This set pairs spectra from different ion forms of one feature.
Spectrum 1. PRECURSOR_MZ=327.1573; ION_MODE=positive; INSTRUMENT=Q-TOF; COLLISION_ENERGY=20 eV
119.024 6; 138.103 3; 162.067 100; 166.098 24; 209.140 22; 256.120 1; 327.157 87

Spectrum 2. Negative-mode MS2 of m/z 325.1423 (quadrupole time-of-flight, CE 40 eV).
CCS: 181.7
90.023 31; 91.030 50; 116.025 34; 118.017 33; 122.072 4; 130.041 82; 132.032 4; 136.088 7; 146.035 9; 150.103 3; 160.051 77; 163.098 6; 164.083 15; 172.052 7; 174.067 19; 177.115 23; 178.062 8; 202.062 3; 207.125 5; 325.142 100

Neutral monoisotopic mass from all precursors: 326.1500 from 327.1573 as [M+H]+, 326.1496 from 325.1423 as [M-H]-.
Deduce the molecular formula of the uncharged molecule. C16H18N6O2. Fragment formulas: from the [M+H]+ precursor, 209.140 C10H17N4O+, 166.098 C8H12N3O+, 162.067 C8H8N3O+, 119.024 C6H3N2O+. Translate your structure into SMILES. CN(C)c1nccc(C2CN(C(=O)c3c[nH]c(C#N)c3)CCO2)n1.
